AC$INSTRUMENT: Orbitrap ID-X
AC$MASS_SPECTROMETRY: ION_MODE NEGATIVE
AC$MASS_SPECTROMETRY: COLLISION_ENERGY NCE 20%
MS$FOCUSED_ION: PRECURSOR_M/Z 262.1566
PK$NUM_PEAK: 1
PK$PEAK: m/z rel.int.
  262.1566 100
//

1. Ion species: [M-H]-
2. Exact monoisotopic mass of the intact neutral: 263.1634
3. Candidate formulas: C7H21N9S (-0.7 ppm), C14H21N3O2 (+1.9 ppm), C11H22FN3O3 (-2.4 ppm); 4 CHNOPSFCl formulas within 5 ppm
4. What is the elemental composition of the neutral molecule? C14H21N3O2
